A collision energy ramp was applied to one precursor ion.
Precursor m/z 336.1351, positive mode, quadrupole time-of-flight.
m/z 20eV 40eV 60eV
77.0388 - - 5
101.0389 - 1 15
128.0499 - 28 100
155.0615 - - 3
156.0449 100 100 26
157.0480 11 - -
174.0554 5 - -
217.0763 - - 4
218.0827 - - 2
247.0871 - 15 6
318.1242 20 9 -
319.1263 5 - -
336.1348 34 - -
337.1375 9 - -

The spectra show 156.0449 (C10H6NO+) as the strongest signal at low energy, with 128.0499 (C9H6N+) taking its place at high energy.
Question: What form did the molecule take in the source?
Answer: [M+H]+
Question: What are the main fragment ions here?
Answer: 318.1242 C19H16N3O2+, 247.0871 C16H11N2O+, 156.0449 C10H6NO+, 128.0499 C9H6N+, 101.0389 C8H5+
Question: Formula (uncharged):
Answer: C19H17N3O3
Question: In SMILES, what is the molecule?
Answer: NC(=O)CCOc1ccc(NC(=O)c2cccc3cccnc23)cc1
Question: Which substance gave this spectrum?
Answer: N-[4-(2-carbamoylethoxy)phenyl]quinoline-8-carboxamide
